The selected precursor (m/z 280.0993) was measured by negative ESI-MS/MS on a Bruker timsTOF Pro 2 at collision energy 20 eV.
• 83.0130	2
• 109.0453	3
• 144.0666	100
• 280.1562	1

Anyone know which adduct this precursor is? [M-H]-
Which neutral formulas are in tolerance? C14H16FNO4 (+0.9 ppm), C9H17ClFN5O2 (+3.9 ppm), C12H21F2NS2 (-6.3 ppm), C12H13F2N5O (-8.0 ppm), C12H24ClNS2 (+9.6 ppm); 26 CHNOPSFCl formulas within 10 ppm
Q: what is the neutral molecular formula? C14H16FNO4
Propose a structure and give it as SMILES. O=C(O)CC1COCCN1C(=O)Cc1cccc(F)c1
